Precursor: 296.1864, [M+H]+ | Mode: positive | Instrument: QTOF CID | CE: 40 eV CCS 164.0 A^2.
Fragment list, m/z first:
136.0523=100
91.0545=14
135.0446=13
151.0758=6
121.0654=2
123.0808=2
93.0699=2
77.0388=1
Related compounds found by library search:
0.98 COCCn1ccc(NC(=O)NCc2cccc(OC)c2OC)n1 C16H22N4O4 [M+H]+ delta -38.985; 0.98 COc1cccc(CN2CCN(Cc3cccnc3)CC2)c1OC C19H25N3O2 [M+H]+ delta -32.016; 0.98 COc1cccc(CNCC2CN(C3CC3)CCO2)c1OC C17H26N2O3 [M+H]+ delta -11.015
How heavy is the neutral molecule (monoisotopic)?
295.1784
Candidate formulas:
C16H25NO4 (+2.6 ppm), C16H26ClN3 (-8.1 ppm), C11H23F2N5O2 (-9.7 ppm); 14 CHNOPSFCl formulas within 10 ppm
MolecularFormula:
C16H25NO4
Fragment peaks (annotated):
136.0523 C8H8O2+; 135.0446 C8H7O2+; 91.0545 C7H7+
Key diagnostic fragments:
91.0545 = benzyl/tropylium
Double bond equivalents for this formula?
5
Report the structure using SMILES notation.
COCC1CC(OC)CN1Cc1cccc(OC)c1OC
